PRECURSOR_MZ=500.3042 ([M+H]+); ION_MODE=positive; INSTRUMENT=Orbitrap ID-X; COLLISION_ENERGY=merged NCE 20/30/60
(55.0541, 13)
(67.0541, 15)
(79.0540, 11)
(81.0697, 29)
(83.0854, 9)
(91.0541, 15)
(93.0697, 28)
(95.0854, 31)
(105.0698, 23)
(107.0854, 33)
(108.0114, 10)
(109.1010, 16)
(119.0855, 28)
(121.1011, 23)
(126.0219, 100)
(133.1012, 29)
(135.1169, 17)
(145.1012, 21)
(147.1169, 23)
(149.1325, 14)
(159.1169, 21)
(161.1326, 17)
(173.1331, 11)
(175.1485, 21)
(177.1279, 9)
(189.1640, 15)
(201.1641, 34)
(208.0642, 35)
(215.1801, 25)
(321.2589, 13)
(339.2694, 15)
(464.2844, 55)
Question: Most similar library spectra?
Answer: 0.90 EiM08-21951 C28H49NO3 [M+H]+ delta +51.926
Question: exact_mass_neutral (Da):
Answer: 499.2968
Question: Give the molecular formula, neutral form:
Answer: C26H45NO6S
Question: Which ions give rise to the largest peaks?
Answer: 464.2844 C26H42NO4S+, 208.0642 C7H14NO4S+, 201.1641 C15H21+, 126.0219 C2H8NO3S+, 107.0854 C8H11+
Question: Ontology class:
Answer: Steroids and steroid derivatives / Bile acids, alcohols and derivatives
Question: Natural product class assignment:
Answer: Terpenoids; Steroids; Cholane steroids
Question: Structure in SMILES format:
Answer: CC(CCC(=O)NCCS(=O)(=O)O)C1CCC2C3C(O)CC4CC(O)CCC4(C)C3CCC12C
